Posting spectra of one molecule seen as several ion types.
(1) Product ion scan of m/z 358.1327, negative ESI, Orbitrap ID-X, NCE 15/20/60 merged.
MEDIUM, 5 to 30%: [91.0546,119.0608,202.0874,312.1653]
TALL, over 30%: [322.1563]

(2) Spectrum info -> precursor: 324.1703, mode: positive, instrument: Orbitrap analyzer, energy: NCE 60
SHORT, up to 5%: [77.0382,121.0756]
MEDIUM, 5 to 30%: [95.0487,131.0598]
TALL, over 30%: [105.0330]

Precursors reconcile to 323.1633 from 358.1327 as [M+Cl]-; 323.1630 from 324.1703 as [M+H]+.
Q: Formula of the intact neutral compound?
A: C19H21N3O2
Q: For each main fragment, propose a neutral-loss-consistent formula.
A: from the [M+Cl]- precursor, 322.1563 C19H20N3O2-; 202.0874 C12H12NO2-; 119.0608 C7H7N2-
Q: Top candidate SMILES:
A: c1ccc(C(=O)NC(C(=O)NN=Cc2ccccc2)C(C)C)cc1
